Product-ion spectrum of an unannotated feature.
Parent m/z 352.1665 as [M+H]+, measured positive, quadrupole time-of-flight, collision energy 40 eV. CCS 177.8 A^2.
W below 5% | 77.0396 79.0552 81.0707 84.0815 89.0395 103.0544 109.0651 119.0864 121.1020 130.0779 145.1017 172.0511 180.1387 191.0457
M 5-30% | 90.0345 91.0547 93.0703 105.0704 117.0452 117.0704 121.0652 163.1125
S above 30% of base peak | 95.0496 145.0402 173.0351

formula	C20H21N3O3
smiles	Cc1ccc(C2CCCCCN2C(=O)c2n[nH]c3ccccc3c2=O)o1
